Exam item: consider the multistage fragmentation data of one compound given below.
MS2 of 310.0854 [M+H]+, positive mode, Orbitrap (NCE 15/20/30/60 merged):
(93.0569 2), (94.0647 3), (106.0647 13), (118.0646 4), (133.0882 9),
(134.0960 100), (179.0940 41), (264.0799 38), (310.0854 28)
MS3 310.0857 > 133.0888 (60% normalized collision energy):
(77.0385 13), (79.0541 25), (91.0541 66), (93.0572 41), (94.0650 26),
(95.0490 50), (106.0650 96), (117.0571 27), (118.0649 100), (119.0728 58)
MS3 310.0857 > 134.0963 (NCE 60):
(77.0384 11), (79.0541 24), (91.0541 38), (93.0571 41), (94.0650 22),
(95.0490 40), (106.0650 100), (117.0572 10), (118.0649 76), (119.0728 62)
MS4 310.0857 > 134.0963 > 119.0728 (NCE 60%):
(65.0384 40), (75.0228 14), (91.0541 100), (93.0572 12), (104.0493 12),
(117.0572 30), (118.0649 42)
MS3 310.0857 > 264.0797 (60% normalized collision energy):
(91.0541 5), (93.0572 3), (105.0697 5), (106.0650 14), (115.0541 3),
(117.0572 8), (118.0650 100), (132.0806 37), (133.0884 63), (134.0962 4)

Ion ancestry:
C13H16N3O4S+ -(C4H5N2O4S)-> C9H11N+
C13H16N3O4S+ -(C4H4N2O4S)-> C9H12N+ -(CH3)-> C8H9N+
C13H16N3O4S+ -(CH2O2)-> C12H14N3O2S+
Give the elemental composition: C13H15N3O4S
In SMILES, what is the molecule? CC(C)(C(=O)O)c1ccc(NS(=O)(=O)c2cnc[nH]2)cc1
